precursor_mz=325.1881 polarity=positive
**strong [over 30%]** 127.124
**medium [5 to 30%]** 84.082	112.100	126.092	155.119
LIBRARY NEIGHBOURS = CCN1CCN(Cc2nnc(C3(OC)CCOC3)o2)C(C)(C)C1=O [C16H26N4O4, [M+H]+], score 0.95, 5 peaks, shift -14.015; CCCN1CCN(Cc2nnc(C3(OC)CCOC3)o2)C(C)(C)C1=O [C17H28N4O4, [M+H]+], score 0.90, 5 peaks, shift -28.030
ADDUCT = [M+H]+
FORMULA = C15H24N4O4
FRAGMENTS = 155.119 C8H15N2O+; 127.124 C7H15N2+; 126.092 C7H12NO+; 112.100 C6H12N2+; 84.082 C5H10N+
SMILES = COC1(c2nnc(CN3CCN(C)C(=O)C3(C)C)o2)CCOC1
INSTRUMENT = Bruker timsTOF Pro 2
COLLISION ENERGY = 40 eV
CCS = 182.0
